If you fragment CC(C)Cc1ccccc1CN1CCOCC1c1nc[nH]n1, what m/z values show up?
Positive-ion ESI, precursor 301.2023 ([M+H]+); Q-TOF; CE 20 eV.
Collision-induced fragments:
m/z:
301.2025; 232.1700; 153.0775; 147.1172; 119.0859; 105.0704
Abundance:
83; 7; 27; 65; 6; 100
ion:
C17H25N4O+; C15H22NO+; C6H9N4O+; C11H15+; C9H11+; C8H9+
